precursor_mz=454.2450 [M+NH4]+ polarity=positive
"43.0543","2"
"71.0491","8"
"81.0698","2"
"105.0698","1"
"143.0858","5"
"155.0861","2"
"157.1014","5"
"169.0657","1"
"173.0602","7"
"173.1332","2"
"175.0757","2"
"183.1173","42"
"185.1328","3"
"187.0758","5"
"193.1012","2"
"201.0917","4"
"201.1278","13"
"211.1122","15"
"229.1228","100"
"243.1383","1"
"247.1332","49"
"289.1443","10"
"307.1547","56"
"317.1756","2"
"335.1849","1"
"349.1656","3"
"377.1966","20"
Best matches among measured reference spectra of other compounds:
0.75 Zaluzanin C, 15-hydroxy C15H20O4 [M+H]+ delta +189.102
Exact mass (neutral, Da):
436.2097
Formula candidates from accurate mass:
C19H29ClN8O2 (+2.2 ppm), C23H32O8 (+3.3 ppm), C13H30F2N6O8 (+4.3 ppm); 69 CHNOPSFCl formulas within 5 ppm
Give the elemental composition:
C23H32O8
For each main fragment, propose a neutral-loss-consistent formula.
307.1547 C17H23O5+, 247.1332 C15H19O3+, 229.1228 C15H17O2+
Neutral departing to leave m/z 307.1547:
C6H13NO3
Superclass/class:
Prenol lipids / Terpene lactones
Pathway, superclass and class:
Terpenoids > Sesquiterpenoids > Germacrane sesquiterpenoids
Which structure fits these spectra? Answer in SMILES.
C1(=C)C(=O)OC2CC(COC(=O)C(C)C)=C(C(C)CCCOC(C)=O)C(OC(C)=O)C12
Instrument:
Orbitrap ID-X
Energy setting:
NCE 20
